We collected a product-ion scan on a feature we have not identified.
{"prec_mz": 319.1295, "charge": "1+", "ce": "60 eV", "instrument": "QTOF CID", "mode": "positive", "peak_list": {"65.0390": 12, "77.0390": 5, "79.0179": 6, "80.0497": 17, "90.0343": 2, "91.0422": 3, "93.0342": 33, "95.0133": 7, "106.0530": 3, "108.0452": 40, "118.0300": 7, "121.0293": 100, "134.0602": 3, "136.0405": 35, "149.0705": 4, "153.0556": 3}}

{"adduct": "[M+H]+", "formula": "C16H18N2O5", "smiles": "COC(=O)c1cc(CN(C)C(=O)c2ccc(O)nc2C)oc1C"}
